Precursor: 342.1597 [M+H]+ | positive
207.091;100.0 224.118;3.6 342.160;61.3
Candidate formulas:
C14H23N5O3S (+0.8 ppm), C22H19N3O (-1.1 ppm), C9H18F3N9O2 (-3.3 ppm); 23 CHNOPSFCl formulas within 5 ppm
Elemental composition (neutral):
C22H19N3O
Which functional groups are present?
amide; benzene ring; imidazole
Suggested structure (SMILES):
O=C(Cc1ccccc1)NC(c1ccccc1)c1nc2ccccc2[nH]1
Library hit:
N-[1H-benzimidazol-2-yl(phenyl)methyl]-2-phenylacetamide
MS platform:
Orbitrap ID-X
Which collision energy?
20% (normalized)
